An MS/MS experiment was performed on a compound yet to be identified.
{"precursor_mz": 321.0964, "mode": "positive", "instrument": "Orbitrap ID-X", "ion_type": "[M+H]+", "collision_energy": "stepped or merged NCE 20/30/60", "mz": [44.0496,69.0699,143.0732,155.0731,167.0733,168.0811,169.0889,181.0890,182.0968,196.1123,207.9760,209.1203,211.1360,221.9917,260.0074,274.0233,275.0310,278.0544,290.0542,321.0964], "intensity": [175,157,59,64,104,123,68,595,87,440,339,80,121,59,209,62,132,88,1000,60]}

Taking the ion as [M+H]+, the neutral mass is 321.0964 - 1.0073 = 320.0891 Da.
Allowing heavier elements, C16H21BrN2 fits at +1.0 ppm (RDBE 7).
How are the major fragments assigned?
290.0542 C15H17BrN+, loss of methylamine (CH5N)
275.0310 C14H14BrN+, loss of C2H8N
260.0074 C13H11BrN+, loss of C3H11N
211.1360 C15H17N+, loss of CH5BrN
207.9760 C9H7BrN+, loss of C7H15N
196.1123 C14H14N+, loss of C2H8BrN
181.0890 C13H11N+, loss of C3H11BrN
69.0699 C5H9+, loss of C11H13BrN2
44.0496 C2H6N+, loss of C14H16BrN
NP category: Alkaloids > Tryptophan alkaloids > Simple indole alkaloids
It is desformylflustrabromine, C16H21BrN2; SMILES string C=CC(C)(C)c1[nH]c2cc(Br)ccc2c1CCNC.
